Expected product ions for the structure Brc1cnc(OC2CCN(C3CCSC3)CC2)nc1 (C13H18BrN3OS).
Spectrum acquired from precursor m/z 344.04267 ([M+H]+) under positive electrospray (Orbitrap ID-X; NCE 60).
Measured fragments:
msms = [(44.97916, 8, "CHS+"), (85.01025, 4, "C4H5S+"), (87.02589, 100, "C4H7S+"), (93.06952, 2, "C7H9+"), (170.09952, 5, "C9H16NS+"), (174.94989, 2, "C4H4BrN2O+")]
